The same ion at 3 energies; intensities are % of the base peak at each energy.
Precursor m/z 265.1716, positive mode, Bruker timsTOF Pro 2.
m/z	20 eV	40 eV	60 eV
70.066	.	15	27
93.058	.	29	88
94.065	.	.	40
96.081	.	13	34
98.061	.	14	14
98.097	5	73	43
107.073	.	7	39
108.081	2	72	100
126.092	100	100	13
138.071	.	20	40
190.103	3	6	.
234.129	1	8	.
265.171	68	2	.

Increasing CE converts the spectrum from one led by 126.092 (C7H12NO+) to one led by 108.081 (C7H10N+).
- Precursor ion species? [M+H]+
- Major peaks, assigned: 138.071 C8H9FN+, 126.092 C7H12NO+, 108.081 C7H10N+, 107.073 C7H9N+, 98.097 C6H12N+, 98.061 C5H8NO+, 96.081 C6H10N+, 94.065 C6H8N+
- Identify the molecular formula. C15H21FN2O
- Assigned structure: CCc1cc(NC(=O)C2CCN(C)CC2)ccc1F
